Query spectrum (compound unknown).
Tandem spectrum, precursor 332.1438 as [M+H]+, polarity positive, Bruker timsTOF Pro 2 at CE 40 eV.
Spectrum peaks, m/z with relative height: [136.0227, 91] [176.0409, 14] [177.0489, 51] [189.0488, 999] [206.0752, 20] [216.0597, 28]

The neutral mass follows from [M+H]+ as 332.1438 - 1.0073 = 331.1365 Da.
Elemental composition C17H21N3O2S (+3.2 ppm, RDBE 9), picked from 54 formulas within 10 ppm.
Peak-by-peak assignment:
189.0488 C10H9N2S+, loss of C7H13NO2
177.0489 C9H9N2S+, loss of C8H13NO2
Hence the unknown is O=C(COC1CCCC1)NCCc1nc(-c2ccccn2)cs1, corresponding to C17H21N3O2S.
